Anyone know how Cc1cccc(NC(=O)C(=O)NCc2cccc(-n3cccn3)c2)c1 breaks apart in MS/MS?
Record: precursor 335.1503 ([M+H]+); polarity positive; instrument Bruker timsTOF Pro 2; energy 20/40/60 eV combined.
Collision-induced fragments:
[(157.0767, 100) <C10H9N2+>, (335.1509, 16) <C19H19N4O2+>, (130.0656, 14), (89.0387, 9) <C7H5+>, (156.0687, 8) <C10H8N2+>, (103.0546, 7), (117.0575, 3) <C8H7N+>, (155.0608, 3) <C10H7N2+>]
